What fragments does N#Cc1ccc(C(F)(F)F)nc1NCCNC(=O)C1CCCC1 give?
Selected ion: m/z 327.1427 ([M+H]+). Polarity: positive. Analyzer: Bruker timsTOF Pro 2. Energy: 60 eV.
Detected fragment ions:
Tall [> 30 %]: 69.070 [C5H9+], 144.056 [C8H6N3+], 174.046 [C9H5FN3+], 194.053 [C9H6F2N3+]. Medium [5–30 %]: 103.029 [C6H3N2+], 117.045, 126.015 [C6H2F2N+], 140.107 [C8H14NO+], 146.021 [C6H3F3N+], 147.036, 153.026, 167.042 [C8H5F2N2+], 168.038, 173.032 [C7H4F3N2+], 193.046, 214.059 [C9H7F3N3+].
